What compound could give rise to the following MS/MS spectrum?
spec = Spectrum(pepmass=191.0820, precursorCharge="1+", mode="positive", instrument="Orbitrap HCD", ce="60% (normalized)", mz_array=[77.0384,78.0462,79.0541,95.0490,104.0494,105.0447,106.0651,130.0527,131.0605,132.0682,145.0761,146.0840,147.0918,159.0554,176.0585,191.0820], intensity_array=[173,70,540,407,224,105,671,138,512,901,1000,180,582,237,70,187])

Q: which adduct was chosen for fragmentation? [M+H]+. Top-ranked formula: C10H10N2O2. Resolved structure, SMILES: Cc1nc2ccc(C(=O)O)cc2n1C.
